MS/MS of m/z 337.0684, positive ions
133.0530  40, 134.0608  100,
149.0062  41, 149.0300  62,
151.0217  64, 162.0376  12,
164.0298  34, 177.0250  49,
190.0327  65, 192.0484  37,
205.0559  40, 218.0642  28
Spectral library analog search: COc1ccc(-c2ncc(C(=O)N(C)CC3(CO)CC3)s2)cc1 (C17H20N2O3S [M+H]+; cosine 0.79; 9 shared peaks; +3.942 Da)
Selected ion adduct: [M+H]+
Molecule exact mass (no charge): 336.0602
Best-fit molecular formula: C15H16N2O3S2
Contained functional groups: amide, methoxy, benzene ring, thiazole
What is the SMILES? c1nc(-c2ccc(OC)cc2)sc1C(=O)N1CCS(=O)CC1
Which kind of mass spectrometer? Bruker timsTOF Pro 2
Energy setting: 60 eV
CCS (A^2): 178.5
